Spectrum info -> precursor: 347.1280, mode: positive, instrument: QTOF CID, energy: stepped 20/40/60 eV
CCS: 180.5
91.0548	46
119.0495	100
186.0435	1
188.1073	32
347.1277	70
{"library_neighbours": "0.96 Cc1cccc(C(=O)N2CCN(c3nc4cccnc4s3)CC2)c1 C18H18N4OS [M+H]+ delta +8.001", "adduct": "[M+H]+", "formula": "C17H19ClN4O2", "fragments": "188.1073 C12H14NO+, 119.0495 C8H7O+, 91.0548 C7H7+", "smiles": "c1(C(=O)N2CCN(c3nc(OC)ncc3Cl)CC2)ccc(C)cc1"}
